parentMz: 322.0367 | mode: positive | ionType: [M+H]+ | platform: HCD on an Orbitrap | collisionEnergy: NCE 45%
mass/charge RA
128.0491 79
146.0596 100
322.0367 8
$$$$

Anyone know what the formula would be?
C13H6F3N5S
Which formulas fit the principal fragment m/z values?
128.0491 C9H6N+
Enter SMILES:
c1(C(F)(F)F)nnc2sc(-c3ccc4ccccc4n3)nn12
Structure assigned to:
2-[3-(trifluoromethyl)[1,2,4]triazolo[3,4-b][1,3,4]thiadiazol-6-yl]quinoline
